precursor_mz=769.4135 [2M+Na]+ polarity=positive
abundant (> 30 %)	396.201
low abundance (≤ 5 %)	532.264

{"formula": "C19H27N5O3", "precursor_ion": "C38H54N10NaO6+", "instrument": "Bruker timsTOF Pro 2", "collision_energy": "20 eV", "ccs": "272.6"}
